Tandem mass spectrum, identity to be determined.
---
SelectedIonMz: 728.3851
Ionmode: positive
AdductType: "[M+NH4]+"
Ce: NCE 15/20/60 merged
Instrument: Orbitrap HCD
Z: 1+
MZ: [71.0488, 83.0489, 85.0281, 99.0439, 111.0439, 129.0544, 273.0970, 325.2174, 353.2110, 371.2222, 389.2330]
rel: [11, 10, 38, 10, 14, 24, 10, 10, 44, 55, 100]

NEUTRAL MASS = 710.3514
PRECURSOR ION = C36H58NO14+
FRAGMENTS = 389.2330 C23H33O5+; 371.2222 C23H31O4+; 353.2110 C23H29O3+
FORMULA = C36H54O14
RDBE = 10
CLASS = Lipids and lipid-like molecules > Steroids and steroid derivatives > Steroid lactones
NP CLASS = Terpenoids; Steroids
GROUPS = lactone, aldehyde, alcohol, methoxy, glycoside, steroid-type tetracycle
SMILES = COC1C(O)C(OC2CCC3(C=O)C(CCC4C3CCC3(C)C(C5=CC(=O)OC5)CCC43O)C2)OC(C)C1OC1OC(CO)C(O)C(O)C1O
NAME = Boivinide A
MAIN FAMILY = Apocynaceae
